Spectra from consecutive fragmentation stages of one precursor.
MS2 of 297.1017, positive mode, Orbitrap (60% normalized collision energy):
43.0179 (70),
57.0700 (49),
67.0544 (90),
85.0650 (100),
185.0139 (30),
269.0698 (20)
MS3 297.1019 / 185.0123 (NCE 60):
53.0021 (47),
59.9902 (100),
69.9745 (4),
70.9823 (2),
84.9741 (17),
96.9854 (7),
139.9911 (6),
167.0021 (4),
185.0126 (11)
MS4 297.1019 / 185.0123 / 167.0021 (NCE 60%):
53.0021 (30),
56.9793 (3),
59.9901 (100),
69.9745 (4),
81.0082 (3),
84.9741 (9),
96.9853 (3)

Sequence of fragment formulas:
C12H17N4O3S+, minus C7H12O gives C5H5N4O2S+, minus H2O gives C5H3N4OS+
Fragmented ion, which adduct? [M+H]+
Which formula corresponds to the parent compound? C12H16N4O3S
Structural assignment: CCOC(=O)c1ncn2nc(NCC3CCCO3)sc12
